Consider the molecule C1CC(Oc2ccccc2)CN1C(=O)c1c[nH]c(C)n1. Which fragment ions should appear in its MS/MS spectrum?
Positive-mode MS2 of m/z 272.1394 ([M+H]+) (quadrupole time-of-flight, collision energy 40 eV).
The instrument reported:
70.0661 77 C4H8N+
81.0454 95 C4H5N2+
109.0403 999 C5H5N2O+
164.1077 46 C10H14NO+
